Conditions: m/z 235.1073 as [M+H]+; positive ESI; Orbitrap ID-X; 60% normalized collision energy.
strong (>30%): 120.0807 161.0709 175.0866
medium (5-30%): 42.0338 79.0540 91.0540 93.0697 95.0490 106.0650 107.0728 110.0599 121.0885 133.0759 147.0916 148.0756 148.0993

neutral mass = 234.1004
fragments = 175.0866 C10H11N2O+; 161.0709 C9H9N2O+; 148.0993 C9H12N2+; 147.0916 C9H11N2+; 133.0759 C8H9N2+
formula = C12H14N2O3
rdbe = 7
smiles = Cc1nc2onc(C)c2c(C)c1CCC(=O)O
